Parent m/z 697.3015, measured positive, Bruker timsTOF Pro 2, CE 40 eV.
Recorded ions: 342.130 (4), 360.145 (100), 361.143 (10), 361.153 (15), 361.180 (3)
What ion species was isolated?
[2M+Na]+
What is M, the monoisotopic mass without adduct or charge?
337.1557
Molecular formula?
C17H24ClN3O2
